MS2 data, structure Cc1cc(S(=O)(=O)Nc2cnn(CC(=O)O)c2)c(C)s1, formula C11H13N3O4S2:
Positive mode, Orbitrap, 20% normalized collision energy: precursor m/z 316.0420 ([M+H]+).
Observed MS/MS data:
112.0503 6 C4H6N3O+
140.0452 100 C5H6N3O2+
141.0530 4 C5H7N3O2+
174.9883 3 C6H7O2S2+
270.0366 14 C10H12N3O2S2+
316.0420 22 C11H14N3O4S2+
